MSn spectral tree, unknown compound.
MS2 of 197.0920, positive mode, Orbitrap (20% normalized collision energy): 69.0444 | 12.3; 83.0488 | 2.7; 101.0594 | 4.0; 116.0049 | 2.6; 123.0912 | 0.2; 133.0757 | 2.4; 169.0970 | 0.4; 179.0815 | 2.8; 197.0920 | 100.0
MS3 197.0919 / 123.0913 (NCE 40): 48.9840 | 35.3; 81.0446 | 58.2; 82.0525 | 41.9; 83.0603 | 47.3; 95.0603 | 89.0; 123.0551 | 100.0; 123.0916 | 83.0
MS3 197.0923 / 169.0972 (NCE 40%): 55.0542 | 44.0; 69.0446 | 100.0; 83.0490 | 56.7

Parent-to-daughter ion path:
C9H13N2O3+, minus C2H2O3 gives C7H11N2+
C9H13N2O3+, minus CO gives C8H13N2O2+
Ionized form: [M+H]+. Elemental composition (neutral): C9H12N2O3. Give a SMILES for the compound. O=C(O)C1CCC(Cn2ccnc2)O1.
